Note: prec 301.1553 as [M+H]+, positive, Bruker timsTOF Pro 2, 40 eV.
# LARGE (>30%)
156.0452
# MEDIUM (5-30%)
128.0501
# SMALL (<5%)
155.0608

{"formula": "C17H20N2O3", "fragments": "156.0452 C10H6NO+; 155.0608 C10H7N2+; 128.0501 C9H6N+", "rdbe": "9", "smiles": "COC(=O)C(NC(=O)c1cccc2cccnc12)C(C)(C)C"}
